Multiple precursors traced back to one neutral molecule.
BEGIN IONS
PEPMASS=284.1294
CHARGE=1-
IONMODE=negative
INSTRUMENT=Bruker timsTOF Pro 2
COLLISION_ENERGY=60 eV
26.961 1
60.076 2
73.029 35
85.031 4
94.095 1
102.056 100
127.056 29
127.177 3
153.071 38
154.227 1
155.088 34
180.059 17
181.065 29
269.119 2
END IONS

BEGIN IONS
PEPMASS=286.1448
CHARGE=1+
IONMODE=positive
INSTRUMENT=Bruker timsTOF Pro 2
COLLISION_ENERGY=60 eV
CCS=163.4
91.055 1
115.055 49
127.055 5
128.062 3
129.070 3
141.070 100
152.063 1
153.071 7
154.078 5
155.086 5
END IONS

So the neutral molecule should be 285.1367 from 284.1294 as [M-H]-, 285.1375 from 286.1448 as [M+H]+.
formula: C17H19NO3
fragments: from the [M-H]- precursor, 181.065 C13H9O-, 155.088 C12H11-, 153.071 C12H9-, 102.056 C4H8NO2-, 73.029 C3H5O2-
smiles: C(CC(=O)NCC(C)C(=O)O)c1ccc2ccccc2c1
name: 2-methyl-3-[3-(naphthalen-2-yl)propanamido]propanoic acid
